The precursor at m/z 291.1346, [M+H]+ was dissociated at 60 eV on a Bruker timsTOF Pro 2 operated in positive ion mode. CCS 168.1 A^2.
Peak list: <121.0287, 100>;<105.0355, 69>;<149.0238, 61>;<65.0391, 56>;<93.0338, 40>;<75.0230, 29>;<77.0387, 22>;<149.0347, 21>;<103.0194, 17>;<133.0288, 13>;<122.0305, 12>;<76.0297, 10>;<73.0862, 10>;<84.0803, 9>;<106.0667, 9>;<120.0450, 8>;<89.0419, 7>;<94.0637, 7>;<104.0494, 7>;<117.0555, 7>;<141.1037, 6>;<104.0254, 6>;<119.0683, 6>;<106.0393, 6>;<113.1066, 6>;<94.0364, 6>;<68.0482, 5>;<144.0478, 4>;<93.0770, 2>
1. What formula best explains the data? C15H18N2O4
2. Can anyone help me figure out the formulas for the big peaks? 149.0238 C8H5O3+, 121.0287 C7H5O2+, 105.0355 C7H5O+
3. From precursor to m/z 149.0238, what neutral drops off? C7H14N2O
4. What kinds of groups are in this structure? carboxylic acid; amide; lactam; benzene ring
5. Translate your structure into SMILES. CCN1CCCN(C(=O)c2cccc(C(=O)O)c2)CC1=O
